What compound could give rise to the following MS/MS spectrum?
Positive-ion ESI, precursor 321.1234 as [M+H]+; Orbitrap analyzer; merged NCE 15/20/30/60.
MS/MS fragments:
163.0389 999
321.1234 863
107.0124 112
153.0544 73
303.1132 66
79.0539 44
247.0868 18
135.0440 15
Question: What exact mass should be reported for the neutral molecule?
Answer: 320.1161
Question: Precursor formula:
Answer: C19H17N2O3+
Question: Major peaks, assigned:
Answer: 303.1132 C19H15N2O2+, 163.0389 C9H7O3+, 107.0124 C6H3O2+, 79.0539 C6H7+
Question: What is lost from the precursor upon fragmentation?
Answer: H2O (water) to 303.1132
Question: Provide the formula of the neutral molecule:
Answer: C19H16N2O3
Question: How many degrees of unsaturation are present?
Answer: 13
Question: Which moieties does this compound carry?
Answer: amide, benzene ring, pyridine
Question: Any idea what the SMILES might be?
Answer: Cc1ccc2cccc(NC(=O)c3ccc4c(c3)OCCO4)c2n1
Question: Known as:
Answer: N-(2-methylquinolin-8-yl)-2,3-dihydro-1,4-benzodioxine-6-carboxamide
